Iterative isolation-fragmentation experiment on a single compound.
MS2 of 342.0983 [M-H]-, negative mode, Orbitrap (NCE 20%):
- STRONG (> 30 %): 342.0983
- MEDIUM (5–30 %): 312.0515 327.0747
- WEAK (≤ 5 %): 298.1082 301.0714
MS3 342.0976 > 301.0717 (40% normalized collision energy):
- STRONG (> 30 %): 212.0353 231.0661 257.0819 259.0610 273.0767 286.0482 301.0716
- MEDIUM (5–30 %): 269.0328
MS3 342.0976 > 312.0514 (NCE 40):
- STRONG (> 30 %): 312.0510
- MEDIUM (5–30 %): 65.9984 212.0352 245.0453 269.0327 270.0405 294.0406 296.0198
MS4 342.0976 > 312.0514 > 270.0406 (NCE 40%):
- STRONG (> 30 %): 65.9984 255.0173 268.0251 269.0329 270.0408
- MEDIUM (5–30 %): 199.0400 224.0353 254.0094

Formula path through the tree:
C18H16NO6- -(C2H3N)-> C16H13O6-
C18H16NO6- -(C2H6)-> C16H10NO6- -(C2H2O)-> C14H8NO5-
Question: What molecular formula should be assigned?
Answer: C18H17NO6
Question: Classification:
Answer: Benzene and substituted derivatives
Question: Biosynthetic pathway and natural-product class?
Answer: Polyketides / Aromatic polyketides
Question: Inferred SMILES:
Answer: CC(=O)c1c(O)c(C)c(O)c2c1OC1=CC(=O)C(=C(C)N)C(=O)C12C
Question: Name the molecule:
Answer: Usenamine A
Question: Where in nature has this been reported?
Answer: Dolichousnea longissima
